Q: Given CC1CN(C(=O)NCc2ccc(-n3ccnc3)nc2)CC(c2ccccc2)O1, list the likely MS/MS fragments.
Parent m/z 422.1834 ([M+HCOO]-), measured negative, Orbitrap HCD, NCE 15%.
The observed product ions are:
44.9977 / 21, 176.1074 / 6 C11H14NO-, 199.0619 / 8 C10H7N4O-
376.1776 / 100 C21H22N5O2-
